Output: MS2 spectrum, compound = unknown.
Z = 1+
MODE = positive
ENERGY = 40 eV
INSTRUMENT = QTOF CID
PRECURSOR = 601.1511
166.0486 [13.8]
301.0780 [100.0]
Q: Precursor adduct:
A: [2M+H]+
Q: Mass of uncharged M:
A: 300.0722
Q: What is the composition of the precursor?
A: C26H23F6N4O6+
Q: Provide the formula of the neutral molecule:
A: C13H11F3N2O3
Q: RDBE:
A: 8
Q: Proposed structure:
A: c1cc(C(=O)N2CCCC2C(F)(F)F)cc2[nH]c(=O)oc12
